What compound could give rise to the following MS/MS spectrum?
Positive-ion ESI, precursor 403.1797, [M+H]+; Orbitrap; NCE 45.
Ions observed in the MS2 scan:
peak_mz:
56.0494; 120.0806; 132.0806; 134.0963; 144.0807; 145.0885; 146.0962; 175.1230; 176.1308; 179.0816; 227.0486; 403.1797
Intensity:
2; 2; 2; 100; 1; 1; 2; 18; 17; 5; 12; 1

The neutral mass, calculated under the [M+H]+ assumption, is 403.1797 - 1.0073 = 402.1724 Da.
Formula: C20H26N4O3S, -0.3 ppm, RDBE 10 (one of 58 candidates at 5 ppm).
Explained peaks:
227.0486 C9H11N2O3S+, loss of C11H16N2
176.1308 C11H16N2+, loss of C9H11N2O3S
175.1230 C11H15N2+, loss of C9H12N2O3S
134.0963 C9H12N+, loss of C11H15N3O3S
Each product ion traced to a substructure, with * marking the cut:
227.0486 *S(=O)(=O)c1cc2n(c1)CCCN(C)C2=O
176.1308 *N1CCN(c2ccccc2C)CC1
175.1230 *N1CCN(c2ccccc2C)CC1
The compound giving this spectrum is 2-METHYL-8-{[4-(2-METHYLPHENYL)PIPERAZIN-1-YL]SULFONYL}-1H,2H,3H,4H,5H-PYRROLO[1,2-A][1,4]DIAZEPIN-1-ONE, C20H26N4O3S, SMILES Cc1ccccc1N1CCN(S(=O)(=O)c2cc3n(c2)CCCN(C)C3=O)CC1.
